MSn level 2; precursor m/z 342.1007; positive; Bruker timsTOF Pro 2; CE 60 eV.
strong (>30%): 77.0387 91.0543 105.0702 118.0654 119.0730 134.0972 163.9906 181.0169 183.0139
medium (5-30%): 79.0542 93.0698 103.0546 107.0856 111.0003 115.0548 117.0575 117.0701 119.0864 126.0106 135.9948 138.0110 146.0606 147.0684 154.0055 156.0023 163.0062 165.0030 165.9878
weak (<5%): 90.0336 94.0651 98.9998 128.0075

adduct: [M+H]+
candidate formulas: C9H18F3NO9 (+0.2 ppm), C18H16ClN3O2 (+0.9 ppm), C9H17F5N3O3P (+1.9 ppm), C9H20F4N3O2PS (-4.6 ppm), C12H23NO6S2 (-9.5 ppm); 77 CHNOPSFCl formulas within 10 ppm
formula: C18H16ClN3O2
smiles: n1(CC(=O)Nc2cc(C)ccc2C)cnc2cc(Cl)ccc2c1=O
